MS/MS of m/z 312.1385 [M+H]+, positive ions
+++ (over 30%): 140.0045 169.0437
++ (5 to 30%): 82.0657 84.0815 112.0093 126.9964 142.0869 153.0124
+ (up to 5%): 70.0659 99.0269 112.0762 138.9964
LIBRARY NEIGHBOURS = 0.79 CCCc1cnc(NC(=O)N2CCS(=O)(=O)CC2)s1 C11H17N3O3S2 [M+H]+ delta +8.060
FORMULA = C14H21N3O3S
SMILES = CCCc1csc(NC(=O)N2CCCC(C(=O)OC)C2)n1
NAME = methyl 1-[(4-propyl-1,3-thiazol-2-yl)carbamoyl]piperidine-3-carboxylate
INSTRUMENT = Bruker timsTOF Pro 2
COLLISION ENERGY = 60 eV
CCS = 170.8
